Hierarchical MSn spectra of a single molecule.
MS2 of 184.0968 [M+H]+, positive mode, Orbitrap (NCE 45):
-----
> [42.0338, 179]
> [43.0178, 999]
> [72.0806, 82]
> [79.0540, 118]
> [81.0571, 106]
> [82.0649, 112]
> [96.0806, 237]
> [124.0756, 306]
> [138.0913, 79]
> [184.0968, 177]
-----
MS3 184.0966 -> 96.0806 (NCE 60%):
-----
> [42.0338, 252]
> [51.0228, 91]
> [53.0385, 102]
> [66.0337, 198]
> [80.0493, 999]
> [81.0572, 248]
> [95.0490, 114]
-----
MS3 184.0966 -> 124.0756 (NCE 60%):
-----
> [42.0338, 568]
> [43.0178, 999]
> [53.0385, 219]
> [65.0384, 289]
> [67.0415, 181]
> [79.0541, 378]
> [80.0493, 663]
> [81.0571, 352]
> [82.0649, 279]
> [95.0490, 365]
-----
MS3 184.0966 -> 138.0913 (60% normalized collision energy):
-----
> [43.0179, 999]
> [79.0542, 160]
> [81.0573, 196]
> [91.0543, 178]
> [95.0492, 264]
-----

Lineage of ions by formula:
C9H14NO3+ -(C3H4O3)-> C6H10N+
C9H14NO3+ -(C2H4O2)-> C7H10NO+
C9H14NO3+ -(CH2O2)-> C8H12NO+
Question: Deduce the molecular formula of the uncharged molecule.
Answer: C9H13NO3
Question: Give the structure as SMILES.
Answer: Cc1noc(C)c1C(C)(C)C(=O)O
Question: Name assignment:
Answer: 2-(dimethyl-1,2-oxazol-4-yl)-2-methylpropanoic acid
